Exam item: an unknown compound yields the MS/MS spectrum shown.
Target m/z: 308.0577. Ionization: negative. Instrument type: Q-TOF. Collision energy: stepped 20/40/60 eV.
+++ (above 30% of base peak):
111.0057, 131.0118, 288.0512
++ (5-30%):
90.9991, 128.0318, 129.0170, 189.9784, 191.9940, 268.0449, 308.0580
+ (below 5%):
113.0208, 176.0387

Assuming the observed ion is [M-H]-, M is 308.0577 + 1.0073 = 309.0650 Da.
Formula: C12H14F3NO3S, +1.1 ppm, RDBE 5 (one of 61 candidates at 10 ppm).
Fragment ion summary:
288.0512 C12H12F2NO3S-, loss of hydrogen fluoride (FH)
268.0449 C12H11FNO3S-, loss of F2H2
189.9784 C6H2F2NO2S-, loss of C6H11FO
131.0118 C6H2F3-, loss of C6H11NO3S
111.0057 C6HF2-, loss of C6H12FNO3S
Substructure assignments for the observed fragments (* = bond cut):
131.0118 *c1c(F)cc(F)cc1F
Result: 2,4,6-trifluoro-N-{[(1R,2S)-2-hydroxycyclopentyl]methyl}benzene-1-sulfonamide | C12H14F3NO3S | O=S(=O)(NCC1CCCC1O)c1c(F)cc(F)cc1F
Stereochemistry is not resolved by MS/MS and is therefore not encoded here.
